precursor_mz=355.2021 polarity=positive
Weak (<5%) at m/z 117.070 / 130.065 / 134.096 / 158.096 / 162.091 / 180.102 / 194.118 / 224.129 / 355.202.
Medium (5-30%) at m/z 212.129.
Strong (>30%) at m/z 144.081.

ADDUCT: [M+H]+
FORMULA: C21H26N2O3
PRECURSOR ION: C21H27N2O3+
FRAGMENTS: 224.129 C12H18NO3+; 212.129 C11H18NO3+; 144.081 C10H10N+
CLASS: Alkaloids and derivatives / Yohimbine alkaloids
NP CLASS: Alkaloids; Tryptophan alkaloids; Yohimbine-like alkaloids
GROUPS: ester; alcohol; methoxy; tertiary amine; benzene ring; indole; piperidine
SMILES: COC(=O)C1C(O)CCC2CN3CCc4c([nH]c5ccccc45)C3CC21
NAME: .beta.-Yohimbine
MAIN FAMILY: Apocynaceae
INSTRUMENT: Orbitrap ID-X
COLLISION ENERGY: NCE 45%
